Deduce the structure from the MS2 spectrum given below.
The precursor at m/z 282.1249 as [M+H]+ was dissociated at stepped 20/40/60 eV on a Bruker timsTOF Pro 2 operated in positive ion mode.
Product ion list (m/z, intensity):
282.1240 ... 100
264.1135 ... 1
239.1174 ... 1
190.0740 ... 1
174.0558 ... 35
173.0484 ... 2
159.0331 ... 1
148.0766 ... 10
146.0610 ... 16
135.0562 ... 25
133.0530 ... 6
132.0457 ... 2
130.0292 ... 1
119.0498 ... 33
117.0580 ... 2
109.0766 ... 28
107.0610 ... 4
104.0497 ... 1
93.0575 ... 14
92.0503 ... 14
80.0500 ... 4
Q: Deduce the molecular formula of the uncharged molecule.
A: C16H15N3O2
Q: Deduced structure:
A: COc1ccc2cc(C(=O)NCc3cccnc3)[nH]c2c1
Q: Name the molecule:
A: 6-methoxy-N-[(pyridin-3-yl)methyl]-1H-indole-2-carboxamide
